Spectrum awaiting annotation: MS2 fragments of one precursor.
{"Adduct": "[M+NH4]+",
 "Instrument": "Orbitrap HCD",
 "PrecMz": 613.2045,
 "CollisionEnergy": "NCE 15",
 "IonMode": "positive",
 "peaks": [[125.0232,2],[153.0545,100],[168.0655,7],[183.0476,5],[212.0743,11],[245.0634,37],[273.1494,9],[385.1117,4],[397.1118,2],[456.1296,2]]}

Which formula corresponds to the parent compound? C31H33NO7S2
SMILES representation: CCOC(=O)c1ccc(CN(Cc2ccc(-c3cccc(S(C)(=O)=O)c3)cc2)S(=O)(=O)c2c(C)cc(C)cc2C)o1
